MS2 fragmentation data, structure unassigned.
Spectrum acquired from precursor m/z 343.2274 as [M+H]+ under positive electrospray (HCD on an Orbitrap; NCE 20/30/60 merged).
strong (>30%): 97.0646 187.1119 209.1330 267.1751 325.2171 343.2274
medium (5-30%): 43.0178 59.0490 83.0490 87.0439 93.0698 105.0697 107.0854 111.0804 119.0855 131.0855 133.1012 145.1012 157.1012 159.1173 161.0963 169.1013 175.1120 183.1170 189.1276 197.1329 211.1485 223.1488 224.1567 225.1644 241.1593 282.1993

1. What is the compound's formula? C22H30O3
2. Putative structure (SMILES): CC(=O)C1(O)CCC2C3C=C(C)C4=CC(=O)CCC4(C)C3CCC21C
3. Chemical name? megestrol
